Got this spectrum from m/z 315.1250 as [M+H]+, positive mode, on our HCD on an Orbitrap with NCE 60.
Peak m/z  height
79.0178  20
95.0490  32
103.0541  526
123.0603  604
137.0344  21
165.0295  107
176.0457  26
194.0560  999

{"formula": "C16H15FN4O2", "rdbe": "11", "smiles": "COc1ccc2nc(C(=O)NC(C)c3ccc(F)cc3)cn2n1"}
